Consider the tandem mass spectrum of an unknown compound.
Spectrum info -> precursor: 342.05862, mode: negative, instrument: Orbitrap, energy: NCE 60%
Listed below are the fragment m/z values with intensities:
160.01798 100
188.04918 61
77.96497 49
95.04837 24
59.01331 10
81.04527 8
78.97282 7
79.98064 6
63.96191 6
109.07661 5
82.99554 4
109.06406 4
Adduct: [M-H]-
Formula: C13H17N3O4S2
Groups: carboxylic acid; sulfonamide; thiophene; imidazole
Smiles: CCn1cc(S(=O)(=O)NC(CC(=O)O)c2ccsc2)nc1C
